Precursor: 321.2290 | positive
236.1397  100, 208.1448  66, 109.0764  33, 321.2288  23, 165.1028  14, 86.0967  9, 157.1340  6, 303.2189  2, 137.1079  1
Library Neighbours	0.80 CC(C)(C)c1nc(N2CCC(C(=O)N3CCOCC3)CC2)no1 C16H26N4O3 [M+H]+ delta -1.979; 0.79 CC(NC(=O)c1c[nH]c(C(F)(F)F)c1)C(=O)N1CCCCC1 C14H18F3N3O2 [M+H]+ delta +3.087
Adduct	[M+H]+
Formula	C17H28N4O2
Fragments	236.1397 C12H18N3O2+, 208.1448 C11H18N3O+, 165.1028 C9H13N2O+, 157.1340 C8H17N2O+, 109.0764 C6H9N2+, 86.0967 C5H12N+
Smiles	Cc1n[nH]c(C)c1CC(C)C(=O)NC(C)C(=O)NC1CCCC1
Name	N-[1-(cyclopentylcarbamoyl)ethyl]-3-(3,5-dimethyl-1H-pyrazol-4-yl)-2-methylpropanamide
Instrument	Bruker timsTOF Pro 2
Collision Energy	20 eV
Ccs	178.9
